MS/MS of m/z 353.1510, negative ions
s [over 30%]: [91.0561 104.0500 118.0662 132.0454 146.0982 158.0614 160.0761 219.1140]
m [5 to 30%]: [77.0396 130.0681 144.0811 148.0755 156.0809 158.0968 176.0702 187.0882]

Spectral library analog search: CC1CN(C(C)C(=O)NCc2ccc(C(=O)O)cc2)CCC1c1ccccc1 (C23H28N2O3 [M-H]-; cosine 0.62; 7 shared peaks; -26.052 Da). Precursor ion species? [M-H]-. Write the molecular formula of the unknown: C20H22N2O4. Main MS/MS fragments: 219.1140 C12H15N2O2-, 146.0982 C10H12N-, 118.0662 C8H8N-. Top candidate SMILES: O=C(O)c1ccc(CNC(=O)C2CN(Cc3ccccc3)CCO2)cc1. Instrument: Bruker timsTOF Pro 2. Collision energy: 40 eV. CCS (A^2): 190.6.
